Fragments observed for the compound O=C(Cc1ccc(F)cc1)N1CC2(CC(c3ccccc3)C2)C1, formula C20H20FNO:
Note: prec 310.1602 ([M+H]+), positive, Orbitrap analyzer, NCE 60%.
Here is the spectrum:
peak_list = [(91.054,100,"C7H7+"),(109.045,94,"C7H6F+"),(129.070,68,"C10H9+"),(115.055,22,"C9H7+"),(142.078,19),(128.062,17,"C10H8+"),(79.054,12,"C6H7+"),(117.070,10,"C9H9+")]
